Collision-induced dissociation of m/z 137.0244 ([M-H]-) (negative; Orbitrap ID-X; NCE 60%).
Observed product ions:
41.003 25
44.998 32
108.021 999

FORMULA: C7H6O3
NAME: 2,5-Dihydroxybenzaldehyde
SMILES: C(=O)c1cc(O)ccc1O
